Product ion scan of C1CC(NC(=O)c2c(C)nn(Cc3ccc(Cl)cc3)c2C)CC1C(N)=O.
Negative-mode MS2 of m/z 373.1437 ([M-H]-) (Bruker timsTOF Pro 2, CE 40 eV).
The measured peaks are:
mz[94.054]=0.033(C5H6N2-)  mz[107.061]=0.063(C6H7N2-)  mz[122.048]=0.095  mz[125.016]=0.203(C7H6Cl-)
mz[219.069]=1.000(C12H12ClN2-)  mz[262.078]=0.164(C13H13ClN3O-)  mz[355.133]=0.580(C19H20ClN4O-)
